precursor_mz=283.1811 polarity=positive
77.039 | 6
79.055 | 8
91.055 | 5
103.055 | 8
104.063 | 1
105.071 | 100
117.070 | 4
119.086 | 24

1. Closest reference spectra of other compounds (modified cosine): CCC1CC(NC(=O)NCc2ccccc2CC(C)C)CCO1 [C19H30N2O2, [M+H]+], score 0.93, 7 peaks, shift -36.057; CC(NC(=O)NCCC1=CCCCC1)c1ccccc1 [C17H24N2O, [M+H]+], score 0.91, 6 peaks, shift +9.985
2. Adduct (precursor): [M+H]+
3. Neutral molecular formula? C18H22N2O
4. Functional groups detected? urea, benzene ring
5. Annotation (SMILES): Cc1ccc(CNC(=O)NCCc2ccccc2C)cc1
6. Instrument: Bruker timsTOF Pro 2
7. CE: 40 eV
8. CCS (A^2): 164.6
